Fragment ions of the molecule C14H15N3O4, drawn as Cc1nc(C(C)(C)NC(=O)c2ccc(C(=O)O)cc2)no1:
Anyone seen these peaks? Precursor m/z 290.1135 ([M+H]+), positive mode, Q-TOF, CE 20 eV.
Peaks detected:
84.082 Th, 3 | 97.065 Th, 33 | 114.092 Th, 5 | 177.027 Th, 70 | 194.055 Th, 3
206.054 Th, 12 | 260.101 Th, 5 | 290.112 Th, 100
CCS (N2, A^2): 162.9
